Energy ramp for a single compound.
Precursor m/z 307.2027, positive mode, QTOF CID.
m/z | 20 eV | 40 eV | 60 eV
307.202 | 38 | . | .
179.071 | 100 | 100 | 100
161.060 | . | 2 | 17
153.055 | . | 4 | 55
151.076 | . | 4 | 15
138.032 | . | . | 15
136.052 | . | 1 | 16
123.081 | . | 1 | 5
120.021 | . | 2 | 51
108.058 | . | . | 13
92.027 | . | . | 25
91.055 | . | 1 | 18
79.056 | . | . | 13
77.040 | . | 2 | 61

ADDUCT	[M+H]+
FORMULA	C17H26N2O3
SMILES	COc1cc(CNCC2CCCN(C)C2)cc2c1OCCO2
